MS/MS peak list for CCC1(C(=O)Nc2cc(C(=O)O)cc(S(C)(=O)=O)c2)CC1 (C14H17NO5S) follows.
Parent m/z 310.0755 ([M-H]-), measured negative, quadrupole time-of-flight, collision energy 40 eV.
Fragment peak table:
Product m/z, height
63.9626, 25
78.9862, 100
91.0428, 4
170.0287, 4
186.0924, 24
187.0994, 30
203.0954, 10
266.0839, 3
Ion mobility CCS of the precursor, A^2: 183.4
